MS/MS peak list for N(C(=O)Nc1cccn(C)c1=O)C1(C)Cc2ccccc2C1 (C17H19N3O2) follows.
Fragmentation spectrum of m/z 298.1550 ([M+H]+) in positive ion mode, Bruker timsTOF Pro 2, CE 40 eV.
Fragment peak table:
131.0878 | 54; 131.0832 | 98; 125.0707 | 999 "C6H9N2O+"; 95.0581 | 62; 80.0488 | 69 "C5H6N+"
Ion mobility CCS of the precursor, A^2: 260.7
